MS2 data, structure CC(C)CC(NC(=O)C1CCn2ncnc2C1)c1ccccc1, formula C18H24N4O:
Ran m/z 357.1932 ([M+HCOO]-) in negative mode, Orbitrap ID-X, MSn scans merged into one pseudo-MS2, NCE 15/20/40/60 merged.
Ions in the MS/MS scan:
# m/z | Intensität | Zuordnung
44.9978 | 58 | 
67.0189 | 3 | C4H3O-
81.0332 | 58 | C3H3N3-
107.0490 | 7 | C5H5N3-
120.0568 | 13 | C6H6N3-
122.0724 | 68 | C6H8N3-
148.0517 | 28 | C7H6N3O-
254.1172 | 4 | 
311.1878 | 100 | C18H23N4O-
